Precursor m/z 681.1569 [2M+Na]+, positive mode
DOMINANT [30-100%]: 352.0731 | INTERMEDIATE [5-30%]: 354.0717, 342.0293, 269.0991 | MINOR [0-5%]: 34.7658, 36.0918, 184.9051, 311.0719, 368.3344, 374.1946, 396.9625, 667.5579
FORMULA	C15H17ClFNO4
SMILES	O=C(O)CC(NC(=O)CC1CCCO1)c1ccc(Cl)c(F)c1
INSTRUMENT	Bruker timsTOF Pro 2
COLLISION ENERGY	60 eV
CCS	252.2
